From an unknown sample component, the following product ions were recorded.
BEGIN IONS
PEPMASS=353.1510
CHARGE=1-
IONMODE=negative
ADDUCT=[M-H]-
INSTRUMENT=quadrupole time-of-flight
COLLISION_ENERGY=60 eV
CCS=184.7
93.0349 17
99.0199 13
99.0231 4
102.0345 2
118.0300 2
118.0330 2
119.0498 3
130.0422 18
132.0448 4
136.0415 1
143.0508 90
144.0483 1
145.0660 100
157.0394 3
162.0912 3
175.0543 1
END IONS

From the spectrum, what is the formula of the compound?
C20H22N2O4
Inferred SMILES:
COc1ccccc1C(=O)NCC(=O)NC1CCCc2c(O)cccc21
